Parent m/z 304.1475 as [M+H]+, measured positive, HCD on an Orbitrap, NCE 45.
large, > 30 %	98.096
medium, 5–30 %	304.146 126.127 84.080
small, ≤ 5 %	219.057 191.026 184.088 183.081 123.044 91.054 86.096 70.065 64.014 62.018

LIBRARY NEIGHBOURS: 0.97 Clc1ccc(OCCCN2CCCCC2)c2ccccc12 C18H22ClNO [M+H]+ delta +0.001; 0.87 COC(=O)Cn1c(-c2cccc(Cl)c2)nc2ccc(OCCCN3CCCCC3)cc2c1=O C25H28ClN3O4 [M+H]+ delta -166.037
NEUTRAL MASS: 303.1405
FORMULA: C16H21N3OS
FRAGMENTS: 98.096 C6H12N+, 91.054 C7H7+, 84.080 C5H10N+
RDBE: 8
